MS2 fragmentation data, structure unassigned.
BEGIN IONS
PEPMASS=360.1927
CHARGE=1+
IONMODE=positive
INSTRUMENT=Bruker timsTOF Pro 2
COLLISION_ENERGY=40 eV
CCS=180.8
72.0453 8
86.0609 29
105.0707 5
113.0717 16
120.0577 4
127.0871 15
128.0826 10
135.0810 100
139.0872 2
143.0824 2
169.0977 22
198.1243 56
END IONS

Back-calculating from [M+H]+, 360.1927 - 1.0073 yields a neutral mass of 359.1854 Da.
Considering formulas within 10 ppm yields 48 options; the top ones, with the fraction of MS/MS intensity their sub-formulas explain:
C16H26FN3O5 -0.6 ppm, 100%
C12H25N9O2S +0.6 ppm, 100%
C19H25N3O4 +2.6 ppm, 100%
C14H26ClN7O2 +4.9 ppm, 100%
Coverage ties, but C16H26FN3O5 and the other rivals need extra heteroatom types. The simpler C19H25N3O4 is right (+2.6 ppm; RDBE 9).
Product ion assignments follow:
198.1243 C9H16N3O2+, loss of C10H10O2
169.0977 C8H13N2O2+, loss of C11H13NO2
135.0810 C9H11O+, loss of C10H15N3O3
128.0826 C5H10N3O+, loss of C14H16O3
127.0871 C6H11N2O+, loss of C13H15NO3
113.0717 C5H9N2O+, loss of C14H17NO3
86.0609 C4H8NO+, loss of C15H18N2O3
Note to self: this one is COc1cc(CC(=O)N2CCOC(c3nnc(C(C)C)o3)C2)ccc1C, C19H25N3O4.
